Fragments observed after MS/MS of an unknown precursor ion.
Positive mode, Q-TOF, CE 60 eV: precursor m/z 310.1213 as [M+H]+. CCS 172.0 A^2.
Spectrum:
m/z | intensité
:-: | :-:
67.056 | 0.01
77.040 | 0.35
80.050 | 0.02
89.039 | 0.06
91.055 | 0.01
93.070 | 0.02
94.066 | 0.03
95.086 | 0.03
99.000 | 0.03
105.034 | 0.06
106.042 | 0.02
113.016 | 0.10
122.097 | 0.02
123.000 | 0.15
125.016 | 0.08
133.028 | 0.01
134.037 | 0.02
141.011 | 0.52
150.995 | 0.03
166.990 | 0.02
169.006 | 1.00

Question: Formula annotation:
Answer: C16H20ClNO3
Question: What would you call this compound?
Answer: rac-3-{[(3aR,5R,7aS)-5-hydroxy-octahydro-1H-isoindol-2-yl]methyl}-4-chlorobenzoic acid
Question: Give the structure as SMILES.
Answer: O=C(O)c1ccc(Cl)c(CN2CC3CCC(O)CC3C2)c1
